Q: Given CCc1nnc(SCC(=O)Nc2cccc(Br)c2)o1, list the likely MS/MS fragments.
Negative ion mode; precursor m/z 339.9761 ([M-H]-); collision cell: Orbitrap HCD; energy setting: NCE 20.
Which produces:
tall, above 30% of base peak: 129.0122 265.9925. medium, 5-30%: 97.0401 112.0510 194.9558 283.9491 339.9755. short, below 5%: 41.9980.
